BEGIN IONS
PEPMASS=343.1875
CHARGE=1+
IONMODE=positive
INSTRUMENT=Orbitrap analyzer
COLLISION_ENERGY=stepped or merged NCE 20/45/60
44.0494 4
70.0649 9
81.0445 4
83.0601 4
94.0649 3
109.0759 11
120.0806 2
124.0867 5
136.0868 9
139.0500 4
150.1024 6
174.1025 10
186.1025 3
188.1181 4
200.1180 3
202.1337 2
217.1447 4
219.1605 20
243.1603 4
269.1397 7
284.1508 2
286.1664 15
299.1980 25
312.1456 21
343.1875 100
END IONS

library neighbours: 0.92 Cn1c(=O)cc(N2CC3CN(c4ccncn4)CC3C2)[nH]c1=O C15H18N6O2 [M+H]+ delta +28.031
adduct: [M+H]+
formula: C17H22N6O2
fragments: 312.1456 C16H18N5O2+, 299.1980 C16H23N6+, 219.1605 C12H19N4+
diagnostic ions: 70.0649 = pyrrolinium (proline/pyrrolidine immonium)
rdbe: 10
smiles: Cc1ncnc(N2CC3CN(c4cc(=O)n(C)c(=O)[nH]4)CC3C2)c1C
